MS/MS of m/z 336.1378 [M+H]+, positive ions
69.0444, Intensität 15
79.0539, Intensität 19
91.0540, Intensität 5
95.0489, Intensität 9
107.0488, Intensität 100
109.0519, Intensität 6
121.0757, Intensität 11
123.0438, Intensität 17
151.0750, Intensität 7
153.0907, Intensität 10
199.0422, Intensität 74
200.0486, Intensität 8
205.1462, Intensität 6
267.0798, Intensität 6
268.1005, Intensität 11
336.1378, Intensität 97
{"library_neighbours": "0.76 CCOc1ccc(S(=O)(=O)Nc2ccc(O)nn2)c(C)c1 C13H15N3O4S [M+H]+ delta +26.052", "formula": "C16H21N3O3S", "fragments": "199.0422 C9H11O3S+, 107.0488 C7H7O+, 79.0539 C6H7+", "smiles": "CCOc1ccc(S(=O)(=O)N2CCCC2c2ncc[nH]2)c(C)c1", "instrument": "Orbitrap ID-X", "collision_energy": "NCE 20/30/60 merged"}
